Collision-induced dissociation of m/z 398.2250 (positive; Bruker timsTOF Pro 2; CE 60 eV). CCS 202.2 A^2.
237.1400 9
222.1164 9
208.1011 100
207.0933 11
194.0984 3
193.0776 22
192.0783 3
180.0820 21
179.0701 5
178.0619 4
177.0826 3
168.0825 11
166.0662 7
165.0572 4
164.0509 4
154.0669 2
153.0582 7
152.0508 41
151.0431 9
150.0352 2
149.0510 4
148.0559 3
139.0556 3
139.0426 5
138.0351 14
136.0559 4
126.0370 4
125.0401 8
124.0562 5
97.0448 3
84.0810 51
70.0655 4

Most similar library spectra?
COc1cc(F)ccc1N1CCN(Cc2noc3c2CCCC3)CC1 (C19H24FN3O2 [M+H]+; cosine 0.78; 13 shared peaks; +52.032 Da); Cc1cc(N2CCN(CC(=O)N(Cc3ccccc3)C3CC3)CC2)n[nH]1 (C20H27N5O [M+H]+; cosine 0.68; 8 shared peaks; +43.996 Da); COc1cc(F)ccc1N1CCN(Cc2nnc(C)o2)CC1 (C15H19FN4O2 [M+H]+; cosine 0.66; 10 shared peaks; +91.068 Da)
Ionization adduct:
[M+H]+
What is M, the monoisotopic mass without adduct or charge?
397.2166
Which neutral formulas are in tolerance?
C23H28FN3O2 (+2.9 ppm), C15H33ClFN7S (-3.4 ppm), C18H26F3N7 (-6.2 ppm), C17H33F2N3O3S (-8.4 ppm); 54 CHNOPSFCl formulas within 10 ppm
Assigned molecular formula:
C23H28FN3O2
Annotate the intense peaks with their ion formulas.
208.1011 C11H13FN2O+; 193.0776 C10H10FN2O+; 180.0820 C10H11FNO+; 152.0508 C8H7FNO+; 84.0810 C5H10N+
Structure, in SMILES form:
COc1cc(F)ccc1N1CCN(C(C)C(=O)N2CCc3ccccc3C2)CC1
